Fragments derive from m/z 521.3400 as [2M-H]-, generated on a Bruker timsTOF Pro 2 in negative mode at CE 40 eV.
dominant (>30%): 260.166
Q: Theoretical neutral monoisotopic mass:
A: 261.1729
Q: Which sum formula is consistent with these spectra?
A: C16H23NO2
Q: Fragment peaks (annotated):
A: 260.166 C16H22NO2-
